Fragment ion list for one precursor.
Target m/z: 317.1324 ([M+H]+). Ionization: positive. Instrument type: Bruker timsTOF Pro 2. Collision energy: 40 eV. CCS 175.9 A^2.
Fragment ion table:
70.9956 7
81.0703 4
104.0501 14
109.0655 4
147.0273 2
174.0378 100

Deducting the [M+H]+ adduct from the precursor gives 317.1324 - 1.0073 = 316.1251 Da.
Mass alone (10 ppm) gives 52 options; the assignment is C17H20N2O2S, error +1.8 ppm, RDBE 9.
With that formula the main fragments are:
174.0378 C10H8NS+, loss of C7H13NO2
109.0655 C7H9O+, loss of C10H12N2OS
104.0501 C7H6N+, loss of C10H15NO2S
81.0703 C6H9+, loss of C11H12N2O2S
Confirmed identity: rac-(1R,2S)-2-{[(2-phenyl-1,3-thiazol-4-yl)methyl]amino}cyclohexane-1-carboxylic acid, C17H20N2O2S, O=C(O)C1CCCCC1NCc1csc(-c2ccccc2)n1
